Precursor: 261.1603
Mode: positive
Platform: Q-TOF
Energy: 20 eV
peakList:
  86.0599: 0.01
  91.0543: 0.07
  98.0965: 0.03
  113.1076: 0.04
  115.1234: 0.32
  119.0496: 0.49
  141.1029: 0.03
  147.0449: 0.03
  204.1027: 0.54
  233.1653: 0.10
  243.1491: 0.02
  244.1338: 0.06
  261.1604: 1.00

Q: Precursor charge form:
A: [M+H]+
Q: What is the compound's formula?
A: C15H20N2O2
Q: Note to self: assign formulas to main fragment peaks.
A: 204.1027 C12H14NO2+; 119.0496 C8H7O+; 115.1234 C6H15N2+
Q: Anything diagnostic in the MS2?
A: 91.0543 = benzyl/tropylium
Q: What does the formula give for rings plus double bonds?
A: 7
Q: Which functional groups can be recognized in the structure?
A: amide; secondary amine; benzene ring; piperazine
Q: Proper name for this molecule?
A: 1-(2,3-dihydro-1-benzofuran-2-carbonyl)-3,5-dimethylpiperazine
Q: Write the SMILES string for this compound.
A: CC1CN(C(=O)C2Cc3ccccc3O2)CC(C)N1
